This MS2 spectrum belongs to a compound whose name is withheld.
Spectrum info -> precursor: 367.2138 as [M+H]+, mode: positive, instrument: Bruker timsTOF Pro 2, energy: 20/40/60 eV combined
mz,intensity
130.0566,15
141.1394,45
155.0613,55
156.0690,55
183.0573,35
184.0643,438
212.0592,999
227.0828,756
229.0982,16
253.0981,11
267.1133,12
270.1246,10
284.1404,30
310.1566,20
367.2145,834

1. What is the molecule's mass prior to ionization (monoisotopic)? 366.2056
2. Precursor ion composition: C21H27N4O2+
3. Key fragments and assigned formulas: 227.0828 C13H11N2O2+, 212.0592 C12H8N2O2+, 184.0643 C11H8N2O+
4. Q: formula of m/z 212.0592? C12H8N2O2+
5. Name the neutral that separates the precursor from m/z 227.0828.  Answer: C8H16N2
6. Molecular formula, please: C21H26N4O2
7. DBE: 11
8. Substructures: amide; methoxy; tertiary amine; aniline nitrogen; benzene ring; pyridine
9. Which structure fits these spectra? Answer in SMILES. c1ccc(OC)c(Nc2ncccc2C(=O)N2CCCN(C3CC3)CC2)c1
